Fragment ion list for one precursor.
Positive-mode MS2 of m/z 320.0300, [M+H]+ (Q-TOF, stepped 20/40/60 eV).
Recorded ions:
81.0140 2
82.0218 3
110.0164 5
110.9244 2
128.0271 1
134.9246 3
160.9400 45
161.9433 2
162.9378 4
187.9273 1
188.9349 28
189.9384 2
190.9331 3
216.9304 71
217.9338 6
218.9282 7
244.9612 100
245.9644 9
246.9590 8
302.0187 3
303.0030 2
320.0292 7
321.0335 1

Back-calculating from [M+H]+, 320.0300 - 1.0073 yields a neutral mass of 319.0227 Da.
Allowing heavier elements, C12H15BrFNO3 fits at +2.5 ppm (RDBE 5).
Going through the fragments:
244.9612 C9H7BrFO2+, loss of C3H9NO
216.9304 C7H3BrFO2+, loss of C5H13NO
188.9349 C6H3BrFO+, loss of C6H13NO2
160.9400 C5H3BrF+, loss of C7H13NO3
Candidate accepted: CCOc1ccc(Br)c(C(=O)NC(C)CO)c1F, C12H15BrFNO3.
